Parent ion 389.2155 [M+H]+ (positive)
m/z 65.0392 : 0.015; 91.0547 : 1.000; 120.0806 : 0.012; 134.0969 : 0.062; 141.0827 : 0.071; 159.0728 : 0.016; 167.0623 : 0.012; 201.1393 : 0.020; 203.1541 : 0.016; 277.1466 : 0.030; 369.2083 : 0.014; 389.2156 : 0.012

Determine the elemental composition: C21H26F2N4O. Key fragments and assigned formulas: 141.0827 C7H10FN2+; 134.0969 C9H12N+; 91.0547 C7H7+. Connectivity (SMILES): Cc1nn(C(F)F)c(C)c1CC(=O)N1CC2CN(Cc3ccccc3)CC2C1. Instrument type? Bruker timsTOF Pro 2. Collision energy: 40 eV. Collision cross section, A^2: 186.3.
